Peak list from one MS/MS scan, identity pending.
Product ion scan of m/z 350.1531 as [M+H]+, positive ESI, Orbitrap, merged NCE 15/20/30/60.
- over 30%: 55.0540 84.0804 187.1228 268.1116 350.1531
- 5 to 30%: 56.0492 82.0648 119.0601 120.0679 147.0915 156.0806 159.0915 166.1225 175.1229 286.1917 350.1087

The [M+H]+ assignment implies a neutral mass of 350.1531 - 1.0073 = 349.1458 Da.
Entry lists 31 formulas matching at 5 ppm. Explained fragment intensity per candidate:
C17H23N3O3S -0.5 ppm, 100%
C15H17F2N7O -1.3 ppm, 96%
C18H16FN7 +2.0 ppm, 90%
C11H24N7O2PS +2.4 ppm, 94%
C10H20FN9O2S +3.9 ppm, 96%
The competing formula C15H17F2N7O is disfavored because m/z 286.1917, explained by C17H23N3O3S as C17H24N3O+, is not a subformula ion of it.
Selected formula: C17H23N3O3S (error -0.5 ppm, RDBE 8).
Fragments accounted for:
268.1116 C12H18N3O2S+, loss of C5H6O
187.1228 C12H15N2+, loss of C5H9NO3S
159.0915 C10H11N2+, loss of C7H13NO3S
84.0804 C5H10N+, loss of C12H14N2O3S; tetrahydropyridinium (piperidine type)
55.0540 C4H7+, loss of C13H17N3O3S
Fragment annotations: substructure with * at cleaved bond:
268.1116 *N1CCC(N2c3ccccc3N(C)S2(=O)=O)CC1
84.0804 *C1CCN(*)CC1
55.0540 *C1CCC1
Match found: C17H23N3O3S / CN1c2ccccc2N(C2CCN(C(=O)C3CCC3)CC2)S1(=O)=O
